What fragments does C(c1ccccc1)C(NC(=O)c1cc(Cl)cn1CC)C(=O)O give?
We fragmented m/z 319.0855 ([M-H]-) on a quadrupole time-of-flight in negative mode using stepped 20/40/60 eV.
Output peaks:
99.9953   100; 143.0014   16; 147.0448   7; 171.0329   6; 184.0404   7; 247.0636   41; 275.0948   26; 319.0855   91
CCS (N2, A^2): 187.2
